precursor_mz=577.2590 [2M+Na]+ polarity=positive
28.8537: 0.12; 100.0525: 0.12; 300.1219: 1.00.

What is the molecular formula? C12H23NO4S. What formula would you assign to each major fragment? 100.0525 C5H8O2+. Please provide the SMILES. CCC1(CNS(=O)(=O)CC(C)(C)C(=O)OC)CC1. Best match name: methyl 3-{[(1-ethylcyclopropyl)methyl]sulfamoyl}-2,2-dimethylpropanoate. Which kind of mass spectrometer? Bruker timsTOF Pro 2. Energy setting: 60 eV. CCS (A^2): 237.7.
